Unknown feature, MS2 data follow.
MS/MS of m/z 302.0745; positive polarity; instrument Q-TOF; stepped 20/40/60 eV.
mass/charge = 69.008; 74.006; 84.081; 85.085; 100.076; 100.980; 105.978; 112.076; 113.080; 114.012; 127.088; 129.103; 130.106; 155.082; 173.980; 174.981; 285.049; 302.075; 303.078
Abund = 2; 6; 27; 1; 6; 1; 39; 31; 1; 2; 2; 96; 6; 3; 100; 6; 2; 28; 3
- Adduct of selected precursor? [M+H]+
- Best-fit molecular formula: C10H15N5O2S2
- Structure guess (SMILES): CSc1nsc(NC(=O)N2CCCC(C(N)=O)C2)n1
